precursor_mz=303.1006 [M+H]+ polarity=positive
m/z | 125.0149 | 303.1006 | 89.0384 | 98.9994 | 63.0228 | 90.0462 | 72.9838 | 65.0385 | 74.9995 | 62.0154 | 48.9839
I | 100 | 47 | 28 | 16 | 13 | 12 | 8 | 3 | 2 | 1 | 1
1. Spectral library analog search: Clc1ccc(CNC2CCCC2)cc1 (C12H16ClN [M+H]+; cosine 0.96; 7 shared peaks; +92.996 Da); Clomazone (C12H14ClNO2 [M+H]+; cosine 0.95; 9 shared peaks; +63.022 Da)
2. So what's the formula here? C15H15ClN4O
3. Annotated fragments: 125.0149 C7H6Cl+, 90.0462 C7H6+, 89.0384 C7H5+
4. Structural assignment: c1(=O)c2nnc(CCC)n2ccn1Cc1ccc(Cl)cc1
5. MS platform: Orbitrap ID-X, MSn scans merged into one pseudo-MS2
6. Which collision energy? stepped or merged NCE 20/30/40/60
